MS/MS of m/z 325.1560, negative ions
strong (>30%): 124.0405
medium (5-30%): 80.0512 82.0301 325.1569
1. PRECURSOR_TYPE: [M-H]-
2. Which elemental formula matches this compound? C19H22N2O3
3. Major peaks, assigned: 124.0405 C6H6NO2-; 82.0301 C4H4NO-; 80.0512 C5H6N-
4. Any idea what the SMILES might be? Cc1cc(O)cc(=O)n1CCC(=O)NC1c2ccccc2CC1C
5. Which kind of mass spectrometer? Bruker timsTOF Pro 2
6. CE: stepped 20/40/60 eV
7. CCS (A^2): 181.7
